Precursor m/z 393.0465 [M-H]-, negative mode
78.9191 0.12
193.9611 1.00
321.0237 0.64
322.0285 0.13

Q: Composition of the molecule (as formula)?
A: C17H19BrN2O4
Q: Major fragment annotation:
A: 321.0237 C14H14BrN2O2-, 193.9611 C8H5BrN-, 78.9191 Br-
Q: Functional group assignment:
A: carboxylic acid, amide, benzene ring, indole, aryl bromide
Q: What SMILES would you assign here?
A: O=C(O)CCN(C(=O)c1cc2cc(Br)ccc2[nH]1)C1CCOCC1
Q: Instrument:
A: Bruker timsTOF Pro 2
Q: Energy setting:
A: 40 eV
Q: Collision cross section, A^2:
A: 186.3
